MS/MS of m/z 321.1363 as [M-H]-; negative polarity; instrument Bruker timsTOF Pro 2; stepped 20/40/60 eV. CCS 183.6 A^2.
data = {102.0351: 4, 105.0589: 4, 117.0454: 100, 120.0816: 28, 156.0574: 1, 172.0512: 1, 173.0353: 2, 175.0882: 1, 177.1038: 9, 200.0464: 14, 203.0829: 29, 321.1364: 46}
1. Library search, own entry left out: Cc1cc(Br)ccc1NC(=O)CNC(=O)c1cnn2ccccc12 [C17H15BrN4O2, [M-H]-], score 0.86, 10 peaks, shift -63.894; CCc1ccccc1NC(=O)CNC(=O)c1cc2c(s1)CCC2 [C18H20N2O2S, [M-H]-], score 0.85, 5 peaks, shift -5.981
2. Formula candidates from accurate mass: C10H20ClFN8O (+1.0 ppm), C18H18N4O2 (+1.9 ppm), C13H19ClN8 (+4.5 ppm), C12H23ClN4O4 (+8.7 ppm); 38 CHNOPSFCl formulas within 10 ppm
3. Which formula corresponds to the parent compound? C18H18N4O2
4. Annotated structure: CCc1cccc(NC(=O)CNC(=O)c2cnn3ccccc23)c1
